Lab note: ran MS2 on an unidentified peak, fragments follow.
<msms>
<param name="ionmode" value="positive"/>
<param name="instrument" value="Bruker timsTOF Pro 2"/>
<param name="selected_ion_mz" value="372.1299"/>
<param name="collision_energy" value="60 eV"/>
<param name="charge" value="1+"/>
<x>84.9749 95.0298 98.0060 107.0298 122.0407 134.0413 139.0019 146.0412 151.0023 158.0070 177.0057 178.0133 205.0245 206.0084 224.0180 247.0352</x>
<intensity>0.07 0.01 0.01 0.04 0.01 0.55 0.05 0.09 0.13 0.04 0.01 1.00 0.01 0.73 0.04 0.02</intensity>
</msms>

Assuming [M+H]+, subtracting the adduct gives 372.1299 - 1.0073 = 371.1226 Da for the neutral.
Formula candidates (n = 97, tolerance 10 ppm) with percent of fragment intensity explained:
C15H19F2N5O2S -0.3 ppm, 100%
C16H23FN3O2PS -1.7 ppm, 100%
C17H23ClFN3OS -2.2 ppm, 99%
C18H18FN5OS +2.7 ppm, 100%
C12H20F3N5O3S -3.4 ppm, 99%
Coverage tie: C18H18FN5OS and C15H19F2N5O2S. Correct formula C18H18FN5OS, mass error +2.7 ppm, RDBE 12.
How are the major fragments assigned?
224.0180 C13H6NOS+, loss of C5H13FN4
206.0084 C10H5FNOS+, loss of C8H14N4
178.0133 C9H5FNS+, loss of C9H14N4O
Compound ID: 1-[2-(2-fluorophenyl)-1,3-thiazole-4-carbonyl]-3-[(1H-1,2,3-triazol-1-yl)methyl]piperidine; molecular formula C18H18FN5OS; SMILES c1cccc(-c2nc(C(=O)N3CCCC(Cn4ccnn4)C3)cs2)c1F
